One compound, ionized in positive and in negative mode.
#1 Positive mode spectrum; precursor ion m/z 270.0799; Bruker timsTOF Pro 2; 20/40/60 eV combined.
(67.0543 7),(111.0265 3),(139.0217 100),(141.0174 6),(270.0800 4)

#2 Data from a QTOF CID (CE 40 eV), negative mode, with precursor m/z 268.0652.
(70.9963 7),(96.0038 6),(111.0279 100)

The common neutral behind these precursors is 269.0726 from 270.0799 as [M+H]+, 269.0725 from 268.0652 as [M-H]-.
Formula	C12H15NO4S
Fragments	from the [M+H]+ precursor, 141.0174 C6H5O4+; 139.0217 C7H7OS+
Smiles	Cc1cc(C(=O)N2CCOC(C(=O)O)C2)sc1C
